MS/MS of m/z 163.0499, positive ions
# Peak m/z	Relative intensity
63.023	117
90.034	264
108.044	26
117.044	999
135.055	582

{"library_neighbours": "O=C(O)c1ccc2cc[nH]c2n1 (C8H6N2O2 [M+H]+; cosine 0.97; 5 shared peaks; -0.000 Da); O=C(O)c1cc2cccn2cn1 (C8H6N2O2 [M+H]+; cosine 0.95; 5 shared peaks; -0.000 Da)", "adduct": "[M+H]+", "neutral_mass": "162.0429", "candidate_formulas": "C8H6N2O2 (-1.9 ppm)", "formula": "C8H6N2O2", "fragments": "135.055 C7H7N2O+; 117.044 C7H5N2+", "neutral_losses": "CO (carbon monoxide) to 135.055; CH2O2 (formic acid (or H2O + CO)) to 117.044", "groups": "carboxylic acid, pyridine", "smiles": "c1cc2[nH]ccc2nc1C(=O)O", "instrument": "Orbitrap ID-X", "collision_energy": "NCE 60"}
